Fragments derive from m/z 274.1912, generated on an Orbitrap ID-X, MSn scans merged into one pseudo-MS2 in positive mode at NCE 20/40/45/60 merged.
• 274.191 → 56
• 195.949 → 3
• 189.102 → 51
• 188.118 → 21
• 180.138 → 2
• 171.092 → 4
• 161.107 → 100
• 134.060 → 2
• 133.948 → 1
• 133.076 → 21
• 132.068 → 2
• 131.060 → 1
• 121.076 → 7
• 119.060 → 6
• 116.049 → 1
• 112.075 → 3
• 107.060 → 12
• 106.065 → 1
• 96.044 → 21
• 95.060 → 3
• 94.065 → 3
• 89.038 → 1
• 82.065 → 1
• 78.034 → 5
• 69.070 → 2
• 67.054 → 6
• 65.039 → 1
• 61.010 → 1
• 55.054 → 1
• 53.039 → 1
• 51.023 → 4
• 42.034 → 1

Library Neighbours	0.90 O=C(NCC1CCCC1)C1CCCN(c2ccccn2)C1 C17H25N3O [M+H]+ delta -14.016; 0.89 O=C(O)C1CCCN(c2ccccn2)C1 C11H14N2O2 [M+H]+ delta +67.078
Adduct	[M+H]+
Neutral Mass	273.1841
Formula	C16H23N3O
Fragments	189.102 C11H13N2O+, 188.118 C11H14N3+, 161.107 C10H13N2+, 133.076 C8H9N2+, 121.076 C7H9N2+, 107.060 C6H7N2+, 96.044 C5H6NO+, 67.054 C5H7+
Rdbe	7
Smiles	O=C(NC1CCCC1)C1CCCN(c2ccccn2)C1
